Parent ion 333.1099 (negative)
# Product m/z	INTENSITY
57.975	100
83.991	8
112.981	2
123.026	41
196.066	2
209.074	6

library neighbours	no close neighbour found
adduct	[M-H]-
candidate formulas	C17H22N2OS2 (-0.5 ppm), C16H24ClFO2S (+0.7 ppm), C11H19ClF4N4O (-3.5 ppm); 39 CHNOPSFCl formulas within 5 ppm
formula	C17H22N2OS2
precursor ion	C17H21N2OS2-
fragments	57.975 CNS-
smiles	C(SCC1NC(=S)N(C2CCCCC2)C1=O)c1ccccc1
instrument	Orbitrap ID-X
collision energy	60% (normalized)
